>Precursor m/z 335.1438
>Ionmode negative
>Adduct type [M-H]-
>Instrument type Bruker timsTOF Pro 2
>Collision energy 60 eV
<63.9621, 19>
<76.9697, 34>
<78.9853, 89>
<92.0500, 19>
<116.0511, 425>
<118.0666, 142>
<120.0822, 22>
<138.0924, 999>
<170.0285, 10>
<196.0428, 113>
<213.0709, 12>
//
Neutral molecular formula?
C17H24N2O3S
Best-matching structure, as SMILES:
CC(NC(=O)C1CC2CCC1C2)c1ccccc1NS(C)(=O)=O
